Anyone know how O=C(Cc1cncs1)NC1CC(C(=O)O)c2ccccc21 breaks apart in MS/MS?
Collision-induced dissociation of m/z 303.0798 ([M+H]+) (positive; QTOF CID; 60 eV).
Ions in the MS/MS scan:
strong (>30%): 99.014 115.055
medium (5-30%): 77.039 79.055 91.055 98.006 98.991 103.055 105.071 117.071 126.001 133.066 143.028
weak (<5%): 70.996 89.040 116.018
Collision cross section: 174.2
